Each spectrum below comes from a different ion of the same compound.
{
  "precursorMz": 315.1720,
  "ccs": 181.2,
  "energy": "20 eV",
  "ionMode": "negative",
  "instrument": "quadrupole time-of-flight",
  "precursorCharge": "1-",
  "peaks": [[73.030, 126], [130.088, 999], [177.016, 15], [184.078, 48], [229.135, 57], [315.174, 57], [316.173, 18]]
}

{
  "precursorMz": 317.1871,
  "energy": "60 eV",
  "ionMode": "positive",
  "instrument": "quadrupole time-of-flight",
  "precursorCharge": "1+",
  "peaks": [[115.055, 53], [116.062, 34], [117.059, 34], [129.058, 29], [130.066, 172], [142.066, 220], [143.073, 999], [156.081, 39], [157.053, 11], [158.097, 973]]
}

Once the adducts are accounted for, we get 316.1793 from 315.1720 as [M-H]-, 316.1798 from 317.1871 as [M+H]+.
Which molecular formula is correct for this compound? C18H24N2O3. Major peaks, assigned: from the [M-H]- precursor, 229.135 C14H17N2O-; 184.078 C12H10NO-; 130.088 C6H12NO2-; 73.030 C3H5O2-. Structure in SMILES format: CCc1cccc2c(CC(=O)N(CC)CC(C)C(=O)O)c[nH]c12.
